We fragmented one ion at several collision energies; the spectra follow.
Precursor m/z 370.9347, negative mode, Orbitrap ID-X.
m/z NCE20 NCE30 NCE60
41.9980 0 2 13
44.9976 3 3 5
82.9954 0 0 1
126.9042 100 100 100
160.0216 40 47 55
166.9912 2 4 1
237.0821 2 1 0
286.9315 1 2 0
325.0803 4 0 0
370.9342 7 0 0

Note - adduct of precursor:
[M-H]-
What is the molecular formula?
C12H9IN2O2S
Structural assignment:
O=C(NNC(=O)c1ccccc1I)c1cccs1
